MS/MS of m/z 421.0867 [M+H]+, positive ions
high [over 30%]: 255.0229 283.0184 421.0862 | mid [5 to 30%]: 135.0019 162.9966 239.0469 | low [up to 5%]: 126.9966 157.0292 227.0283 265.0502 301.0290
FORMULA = C22H16N2O5S
SMILES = CCOc1cc(C2c3c(oc4ccccc4c3=O)C(=O)N2c2nccs2)ccc1O
INSTRUMENT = Bruker timsTOF Pro 2
COLLISION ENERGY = 20/40/60 eV combined
